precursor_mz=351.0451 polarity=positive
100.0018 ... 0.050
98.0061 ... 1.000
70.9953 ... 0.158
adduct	[M+H]+
neutral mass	350.0371
formula	C13H13F3N2O2S2
groups	sulfonamide; benzene ring; thiazole; trifluoromethyl
smiles	Cc1ccc(S(=O)(=O)N(C)Cc2cscn2)cc1C(F)(F)F
instrument	Bruker timsTOF Pro 2
collision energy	40 eV
ccs	175.1
